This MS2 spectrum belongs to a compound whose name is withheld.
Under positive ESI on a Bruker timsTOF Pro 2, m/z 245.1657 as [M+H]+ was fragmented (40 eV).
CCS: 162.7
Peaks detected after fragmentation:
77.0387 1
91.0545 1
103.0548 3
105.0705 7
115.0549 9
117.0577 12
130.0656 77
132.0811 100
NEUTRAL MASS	244.1576
PRECURSOR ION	C15H21N2O+
FRAGMENTS	132.0811 C9H10N+; 130.0656 C9H8N+; 117.0577 C8H7N+; 115.0549 C9H7+; 105.0705 C8H9+
FORMULA	C15H20N2O
RDBE	7
GROUPS	amide, secondary amine, benzene ring
SMILES	O=C(NCCC1CC1)C1Cc2ccccc2CN1
